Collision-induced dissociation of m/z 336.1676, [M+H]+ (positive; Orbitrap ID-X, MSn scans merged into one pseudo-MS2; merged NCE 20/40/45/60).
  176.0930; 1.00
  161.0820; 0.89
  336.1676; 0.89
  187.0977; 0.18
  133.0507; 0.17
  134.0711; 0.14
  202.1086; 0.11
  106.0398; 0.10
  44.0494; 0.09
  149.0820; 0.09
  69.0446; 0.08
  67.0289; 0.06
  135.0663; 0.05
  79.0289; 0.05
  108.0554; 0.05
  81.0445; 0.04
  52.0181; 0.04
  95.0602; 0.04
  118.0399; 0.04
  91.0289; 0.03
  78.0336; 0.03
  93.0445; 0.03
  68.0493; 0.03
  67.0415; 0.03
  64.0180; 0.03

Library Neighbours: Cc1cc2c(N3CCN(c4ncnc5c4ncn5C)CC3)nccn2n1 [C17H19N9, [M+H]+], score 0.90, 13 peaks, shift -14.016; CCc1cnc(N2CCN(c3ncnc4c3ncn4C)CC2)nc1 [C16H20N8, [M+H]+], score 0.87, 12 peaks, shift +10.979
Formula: C16H17N9
Fragments: 202.1086 C10H12N5+, 187.0977 C10H11N4+, 176.0930 C8H10N5+, 161.0820 C8H9N4+, 133.0507 C6H5N4+
Smiles: Cn1cnc2c(N3CCN(c4ccn5nccc5n4)CC3)ncnc21
Name: 9-methyl-6-(4-{pyrazolo[1,5-a]pyrimidin-5-yl}piperazin-1-yl)-9H-purine
